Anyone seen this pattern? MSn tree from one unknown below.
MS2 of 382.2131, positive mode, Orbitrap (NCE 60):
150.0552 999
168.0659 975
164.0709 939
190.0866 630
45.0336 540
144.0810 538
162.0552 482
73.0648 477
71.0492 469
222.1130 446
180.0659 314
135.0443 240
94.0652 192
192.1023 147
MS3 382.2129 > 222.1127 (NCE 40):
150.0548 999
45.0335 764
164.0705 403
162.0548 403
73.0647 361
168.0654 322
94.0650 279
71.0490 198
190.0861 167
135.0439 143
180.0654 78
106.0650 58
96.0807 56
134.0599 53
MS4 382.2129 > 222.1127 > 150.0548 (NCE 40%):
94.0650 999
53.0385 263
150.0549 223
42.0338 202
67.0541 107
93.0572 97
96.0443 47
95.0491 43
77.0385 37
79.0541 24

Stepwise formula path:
C22H28N3O3+ -(C10H12N2)-> C12H16NO3+ -(C4H8O)-> C8H8NO2+
Question: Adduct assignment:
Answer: [M+H]+
Question: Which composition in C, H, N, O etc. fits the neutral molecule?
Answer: C22H27N3O3
Question: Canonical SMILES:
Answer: COCCCn1c(C)cc(C)c(C(=O)NCCc2c[nH]c3ccccc23)c1=O
